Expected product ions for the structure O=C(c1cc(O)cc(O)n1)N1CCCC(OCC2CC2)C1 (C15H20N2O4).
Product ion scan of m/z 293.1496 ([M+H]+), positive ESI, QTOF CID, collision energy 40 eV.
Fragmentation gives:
68.9976,0.031
84.0813,0.292 = C5H10N+
110.0241,1.000 = C5H4NO2+
128.0350,0.070
138.0192,0.453 = C6H4NO3+
167.0451,0.043 = C7H7N2O3+
204.0661,0.024 = C11H10NO3+
221.0922,0.082 = C11H13N2O3+
CCS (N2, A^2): 166.7
